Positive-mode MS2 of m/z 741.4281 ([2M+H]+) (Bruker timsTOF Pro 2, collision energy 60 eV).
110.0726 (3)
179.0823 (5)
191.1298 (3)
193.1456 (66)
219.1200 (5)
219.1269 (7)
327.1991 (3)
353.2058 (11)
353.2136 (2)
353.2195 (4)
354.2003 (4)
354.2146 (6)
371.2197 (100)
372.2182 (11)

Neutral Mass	370.2117
Formula	C19H26N6O2
Fragments	371.2197 C19H27N6O2+; 193.1456 C10H17N4+; 179.0823 C9H11N2O2+; 110.0726 C5H8N3+
Smiles	CC1Cc2c(C(=O)N3CCC(c4nncn4C4CC4)CC3)n[nH]c2C(C)O1
